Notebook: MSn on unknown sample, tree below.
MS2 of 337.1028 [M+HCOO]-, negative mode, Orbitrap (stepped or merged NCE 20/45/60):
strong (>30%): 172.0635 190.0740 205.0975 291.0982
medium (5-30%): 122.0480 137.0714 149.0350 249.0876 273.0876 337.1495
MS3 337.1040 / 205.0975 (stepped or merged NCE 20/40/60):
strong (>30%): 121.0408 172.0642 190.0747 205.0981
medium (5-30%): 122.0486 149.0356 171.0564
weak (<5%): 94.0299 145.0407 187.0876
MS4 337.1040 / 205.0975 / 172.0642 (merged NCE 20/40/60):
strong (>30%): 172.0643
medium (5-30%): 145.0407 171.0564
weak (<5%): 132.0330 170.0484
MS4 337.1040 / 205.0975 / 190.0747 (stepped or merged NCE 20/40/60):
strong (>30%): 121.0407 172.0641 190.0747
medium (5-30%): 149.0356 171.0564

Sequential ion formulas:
C15H17N2O7-, minus C4H4O5 gives C11H13N2O2-, minus CH5O gives C10H8N2O-
C15H17N2O7-, minus C4H4O5 gives C11H13N2O2-, minus CH3 gives C10H10N2O2-
{"formula": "C14H16N2O5", "smiles": "COc1ccc(NC(C)=O)c(NC(=O)C2CC2C(=O)O)c1"}
